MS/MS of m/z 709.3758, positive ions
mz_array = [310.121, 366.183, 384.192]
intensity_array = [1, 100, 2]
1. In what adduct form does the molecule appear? [2M+Na]+
2. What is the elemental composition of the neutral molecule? C16H29N3O3S
3. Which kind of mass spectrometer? Bruker timsTOF Pro 2
4. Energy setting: 40 eV
5. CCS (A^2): 278.8
